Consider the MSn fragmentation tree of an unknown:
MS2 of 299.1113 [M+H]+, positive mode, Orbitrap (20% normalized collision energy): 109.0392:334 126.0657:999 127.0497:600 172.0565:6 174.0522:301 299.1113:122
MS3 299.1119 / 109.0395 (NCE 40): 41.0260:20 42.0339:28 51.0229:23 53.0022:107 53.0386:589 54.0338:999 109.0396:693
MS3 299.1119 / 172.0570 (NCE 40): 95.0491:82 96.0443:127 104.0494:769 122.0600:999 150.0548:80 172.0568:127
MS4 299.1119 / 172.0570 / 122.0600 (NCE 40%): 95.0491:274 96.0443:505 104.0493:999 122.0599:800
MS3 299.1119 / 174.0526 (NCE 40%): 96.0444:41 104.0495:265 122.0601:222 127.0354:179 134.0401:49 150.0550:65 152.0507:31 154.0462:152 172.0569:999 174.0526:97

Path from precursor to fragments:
C13H14F3N4O+, minus C8H9F3N2 gives C5H5N2O+
C13H14F3N4O+, minus C5H7N3O gives C8H7F3N+
Formula: C13H13F3N4O
Smiles: Cc1cc(C(=O)NC(C)c2ccc(C(F)(F)F)nc2)n[nH]1
